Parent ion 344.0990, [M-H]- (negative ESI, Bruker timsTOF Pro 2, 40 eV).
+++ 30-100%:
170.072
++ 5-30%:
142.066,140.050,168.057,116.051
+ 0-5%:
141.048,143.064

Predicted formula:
C16H16FN5OS
Functional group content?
urea, benzene ring, pyrazole, thiazole, aryl fluoride
Tentative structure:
CC(NC(=O)Nc1ccnn1Cc1ccccc1F)c1nccs1
